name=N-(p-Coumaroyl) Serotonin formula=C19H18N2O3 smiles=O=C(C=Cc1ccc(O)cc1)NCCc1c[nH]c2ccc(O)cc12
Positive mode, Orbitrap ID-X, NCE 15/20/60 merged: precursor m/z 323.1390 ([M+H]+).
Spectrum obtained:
m/z (Th)	Relative
91.0539	15.9
119.0489	43.6
147.0438	100.0
160.0756	9.5
177.1023	4.6
323.1388	10.1
